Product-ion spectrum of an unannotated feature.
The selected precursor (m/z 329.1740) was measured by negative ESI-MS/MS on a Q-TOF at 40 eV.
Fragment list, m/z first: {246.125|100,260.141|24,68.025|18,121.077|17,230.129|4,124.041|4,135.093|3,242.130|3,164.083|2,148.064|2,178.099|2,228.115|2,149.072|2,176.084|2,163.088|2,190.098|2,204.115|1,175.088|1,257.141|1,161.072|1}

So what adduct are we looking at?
[M-H]-
Neutral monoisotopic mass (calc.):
330.1804
Formula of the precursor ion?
C16H21N6O2-
Fragment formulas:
260.141 C14H18N3O2-; 246.125 C13H16N3O2-; 242.130 C14H16N3O-; 230.129 C13H16N3O-; 135.093 C8H11N2-; 124.041 C6H6NO2-; 121.077 C7H9N2-; 68.025 C2H2N3-
Label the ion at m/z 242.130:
C14H16N3O-
Q: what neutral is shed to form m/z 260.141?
C2H3N3
Write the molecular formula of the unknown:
C16H22N6O2
DBE:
9
Substructure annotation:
amide, alcohol, piperidine, pyrazole
Output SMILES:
O=C(c1[nH]nc2c1CCCC2)N1CCCC(O)(Cn2ccnn2)C1
Can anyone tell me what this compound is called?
1-(4,5,6,7-tetrahydro-2H-indazole-3-carbonyl)-3-[(1H-1,2,3-triazol-1-yl)methyl]piperidin-3-ol
